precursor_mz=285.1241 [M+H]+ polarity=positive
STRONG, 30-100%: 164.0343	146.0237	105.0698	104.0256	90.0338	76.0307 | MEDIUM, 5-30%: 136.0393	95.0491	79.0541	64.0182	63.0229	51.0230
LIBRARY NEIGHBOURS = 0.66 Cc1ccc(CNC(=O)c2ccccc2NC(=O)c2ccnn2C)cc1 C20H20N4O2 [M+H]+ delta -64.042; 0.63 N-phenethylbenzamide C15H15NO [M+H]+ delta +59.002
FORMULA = C16H16N2O3
CLASS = Benzene and substituted derivatives / Benzoic acids and derivatives
SMILES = c1ccccc1CCNC(=O)c1cccc(C(=O)NO)c1
INSTRUMENT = Orbitrap ID-X, MSn scans merged into one pseudo-MS2
COLLISION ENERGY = NCE 20/30/40/60 merged
